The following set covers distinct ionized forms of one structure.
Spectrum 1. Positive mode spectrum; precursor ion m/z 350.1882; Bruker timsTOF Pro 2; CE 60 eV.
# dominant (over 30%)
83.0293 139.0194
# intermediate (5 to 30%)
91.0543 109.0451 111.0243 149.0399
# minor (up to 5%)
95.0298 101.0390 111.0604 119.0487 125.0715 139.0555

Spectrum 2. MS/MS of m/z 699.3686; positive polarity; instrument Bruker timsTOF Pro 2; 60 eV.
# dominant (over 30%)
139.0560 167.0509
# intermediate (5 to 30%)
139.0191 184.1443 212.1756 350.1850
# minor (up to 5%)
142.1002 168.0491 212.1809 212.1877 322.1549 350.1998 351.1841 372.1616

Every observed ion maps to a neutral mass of 349.1809 from 350.1882 as [M+H]+, 349.1807 from 699.3686 as [2M+H]+.
What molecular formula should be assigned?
C18H24FN3O3
Interpreted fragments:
from the [2M+H]+ precursor, 184.1443 C9H18N3O+, 167.0509 C9H8FO2+, 139.0191 C7H4FO2+
Please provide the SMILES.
CCOc1c(F)cccc1C(=O)N1CCC2C(C1)NC(=O)N2C(C)C
